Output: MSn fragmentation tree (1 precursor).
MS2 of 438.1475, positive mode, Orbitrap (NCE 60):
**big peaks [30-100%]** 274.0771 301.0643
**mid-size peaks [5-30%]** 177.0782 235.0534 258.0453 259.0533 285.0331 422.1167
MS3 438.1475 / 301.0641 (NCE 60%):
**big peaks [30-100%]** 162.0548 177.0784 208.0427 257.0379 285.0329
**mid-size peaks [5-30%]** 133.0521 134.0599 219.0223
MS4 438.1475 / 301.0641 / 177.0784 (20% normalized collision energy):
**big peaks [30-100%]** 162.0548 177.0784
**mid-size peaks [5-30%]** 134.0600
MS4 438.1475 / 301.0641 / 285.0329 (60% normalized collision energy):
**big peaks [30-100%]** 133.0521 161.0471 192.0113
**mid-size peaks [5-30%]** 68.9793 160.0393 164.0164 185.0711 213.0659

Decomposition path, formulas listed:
C23H24N3O4S+, minus C8H11NO gives C15H13N2O3S+, minus C5H2NOS gives C10H11NO2+
C23H24N3O4S+, minus C8H11NO gives C15H13N2O3S+, minus CH4 gives C14H9N2O3S+
1. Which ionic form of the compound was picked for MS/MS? [M+H]+
2. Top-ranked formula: C23H23N3O4S
3. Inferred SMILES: N(C(=O)Cc1csc2nc(-c3ccc(OC)c(OC)c3)cn12)c1ccccc1OCC
4. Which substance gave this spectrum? 2-[6-(3,4-DIMETHOXYPHENYL)IMIDAZO[2,1-B][1,3]THIAZOL-3-YL]-N-(2-ETHOXYPHENYL)ACETAMIDE
